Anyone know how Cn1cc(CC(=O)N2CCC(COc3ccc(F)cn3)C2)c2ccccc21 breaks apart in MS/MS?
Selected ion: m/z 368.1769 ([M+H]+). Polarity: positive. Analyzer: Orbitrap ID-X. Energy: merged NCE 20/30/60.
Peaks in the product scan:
ProductMz  Height
55.054     0.03
56.049     0.05
84.081     0.19
144.081    1.00
172.076    0.13
197.109    0.36
255.149    0.03
368.176    0.45
